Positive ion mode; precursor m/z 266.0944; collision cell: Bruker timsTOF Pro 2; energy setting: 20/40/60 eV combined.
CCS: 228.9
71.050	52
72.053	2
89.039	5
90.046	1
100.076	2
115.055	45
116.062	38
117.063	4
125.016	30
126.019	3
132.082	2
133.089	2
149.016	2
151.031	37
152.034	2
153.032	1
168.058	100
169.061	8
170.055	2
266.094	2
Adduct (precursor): [M+H]+. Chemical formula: C14H16ClNO2. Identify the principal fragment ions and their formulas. 168.058 C9H11ClN+, 151.031 C9H8Cl+, 125.016 C7H6Cl+, 116.062 C9H8+, 115.055 C9H7+, 89.039 C7H5+, 71.050 C4H7O+. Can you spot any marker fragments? 125.016 = chlorobenzyl. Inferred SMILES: O=C(NC1CC1c1cccc(Cl)c1)C1CCCO1.
